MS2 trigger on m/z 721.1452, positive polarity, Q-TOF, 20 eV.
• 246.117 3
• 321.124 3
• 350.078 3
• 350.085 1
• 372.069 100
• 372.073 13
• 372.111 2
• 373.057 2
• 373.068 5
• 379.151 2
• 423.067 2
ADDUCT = [2M+Na]+
FORMULA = C14H17F2NO5S
